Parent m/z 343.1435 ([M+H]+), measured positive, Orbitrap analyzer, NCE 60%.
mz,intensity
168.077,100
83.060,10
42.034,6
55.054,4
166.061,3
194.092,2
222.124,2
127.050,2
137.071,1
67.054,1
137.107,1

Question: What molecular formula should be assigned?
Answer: C14H22N4O4S
Question: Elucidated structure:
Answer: C1CC1S(=O)(=O)NC1CCN(c2cn(C)c(=O)n(C)c2=O)CC1
